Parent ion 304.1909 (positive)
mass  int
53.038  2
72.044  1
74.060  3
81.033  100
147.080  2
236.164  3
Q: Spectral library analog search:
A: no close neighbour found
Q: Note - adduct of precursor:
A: [M+H]+
Q: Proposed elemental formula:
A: C18H25NO3
Q: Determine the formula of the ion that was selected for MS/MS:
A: C18H26NO3+
Q: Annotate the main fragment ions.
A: 81.033 C5H5O+
Q: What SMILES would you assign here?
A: Cc1ccc(C(C)C)c(OCC(O)CNCc2ccco2)c1
Q: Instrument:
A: Orbitrap ID-X
Q: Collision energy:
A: 30% (normalized)
